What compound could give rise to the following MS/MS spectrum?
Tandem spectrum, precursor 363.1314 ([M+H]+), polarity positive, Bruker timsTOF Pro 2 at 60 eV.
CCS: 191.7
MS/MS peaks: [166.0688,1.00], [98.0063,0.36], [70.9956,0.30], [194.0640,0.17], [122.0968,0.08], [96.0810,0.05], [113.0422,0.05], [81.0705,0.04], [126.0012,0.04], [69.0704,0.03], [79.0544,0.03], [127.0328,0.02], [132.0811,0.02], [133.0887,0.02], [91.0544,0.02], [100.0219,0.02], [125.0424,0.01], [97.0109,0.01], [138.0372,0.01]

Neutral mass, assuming [M+H]+: 363.1314 - 1.0073 = 362.1241 Da.
Mass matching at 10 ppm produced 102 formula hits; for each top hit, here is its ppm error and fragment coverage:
C19H17F3N2O2 -0.2 ppm, 100%
C14H23FN4O2S2 -1.4 ppm, 100%
C17H22N4OS2 +1.7 ppm, 100%
C12H17F3N8S -2.1 ppm, 100%
C16H18F4N2O3 -3.4 ppm, 100%
While C17H22N4OS2 and C19H17F3N2O2 explain an equal share of the peaks, the assignment goes to C17H22N4OS2 (+1.7 ppm, RDBE 9).
Formulas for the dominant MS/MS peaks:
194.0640 C10H12NOS+, loss of C7H11N3S
166.0688 C9H12NS+, loss of C8H11N3OS
126.0012 C5H4NOS+, loss of C12H19N3S
98.0063 C4H4NS+, loss of C13H19N3OS
69.0704 C5H9+, loss of C12H14N4OS2
Annotation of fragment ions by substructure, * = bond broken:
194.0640 *C(=O)c1sc(C2CCCC2)nc1C
166.0688 *c1sc(C2CCCC2)nc1C
126.0012 *C(=O)c1sc(*)nc1C
98.0063 *c1nc(C)c(*)s1
Final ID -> N1(C(=O)c2sc(C3CCCC3)nc2C)CCN(c2nccs2)CC1 | C17H22N4OS2
